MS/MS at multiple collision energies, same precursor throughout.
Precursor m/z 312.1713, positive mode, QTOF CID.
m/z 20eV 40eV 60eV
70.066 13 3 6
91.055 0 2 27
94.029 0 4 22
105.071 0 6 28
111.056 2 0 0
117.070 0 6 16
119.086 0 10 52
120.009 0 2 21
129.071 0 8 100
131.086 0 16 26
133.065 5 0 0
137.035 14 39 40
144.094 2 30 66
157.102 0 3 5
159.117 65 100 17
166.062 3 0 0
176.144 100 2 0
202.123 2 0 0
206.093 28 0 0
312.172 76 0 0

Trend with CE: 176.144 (C12H18N+) dominant early, 129.071 (C10H9+) dominant late.
{"adduct": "[M+H]+", "fragments": "206.093 C10H12N3O2+; 176.144 C12H18N+; 159.117 C12H15+; 144.094 C11H12+; 137.035 C6H5N2O2+; 131.086 C10H11+; 129.071 C10H9+; 120.009 C6H2NO2+", "formula": "C18H21N3O2", "smiles": "Cc1ccc(C2CCCN2C(=O)c2cc(C(N)=O)c[nH]2)cc1C", "name": "5-[2-(3,4-dimethylphenyl)pyrrolidine-1-carbonyl]-1H-pyrrole-3-carboxamide"}
